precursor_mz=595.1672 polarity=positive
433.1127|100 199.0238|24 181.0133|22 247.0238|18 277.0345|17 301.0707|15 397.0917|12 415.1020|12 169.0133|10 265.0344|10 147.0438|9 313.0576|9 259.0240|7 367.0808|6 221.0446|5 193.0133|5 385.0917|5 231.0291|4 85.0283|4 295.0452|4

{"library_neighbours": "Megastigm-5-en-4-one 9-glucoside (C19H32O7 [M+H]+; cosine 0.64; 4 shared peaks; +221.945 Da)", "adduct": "[M+H-H2O]+", "formula": "C27H32O16", "precursor_ion": "C27H31O15+", "fragments": "433.1127 C21H21O10+; 199.0238 C8H7O6+; 181.0133 C8H5O5+", "np_class": "Shikimates and Phenylpropanoids > Flavonoids > Chalcones", "groups": "ketone; phenol; alcohol; benzene ring", "smiles": "C1(O)C(C2=C(O)C(=C(O)C=Cc3ccc(O)cc3)C(=O)C(O)(C3OC(CO)C(O)C(O)C3O)C2=O)OC(CO)C(O)C1O", "name": "Hydroxysafflor Yellow A", "main_family": "Asteraceae", "instrument": "Orbitrap ID-X", "collision_energy": "NCE 15/20/60 merged"}
